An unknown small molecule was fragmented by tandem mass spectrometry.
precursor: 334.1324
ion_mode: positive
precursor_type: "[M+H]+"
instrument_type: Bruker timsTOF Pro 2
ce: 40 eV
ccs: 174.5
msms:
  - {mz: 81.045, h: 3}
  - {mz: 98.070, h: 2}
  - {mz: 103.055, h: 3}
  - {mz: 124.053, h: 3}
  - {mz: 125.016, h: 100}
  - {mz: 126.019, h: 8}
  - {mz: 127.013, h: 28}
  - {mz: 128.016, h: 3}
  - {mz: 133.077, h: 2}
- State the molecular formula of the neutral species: C17H20ClN3O2
- Functional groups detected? amide, benzene ring, pyrazole, aryl chloride
- Suggested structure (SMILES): CN(Cc1ccccc1Cl)C(=O)C1CCCOC1c1cn[nH]c1
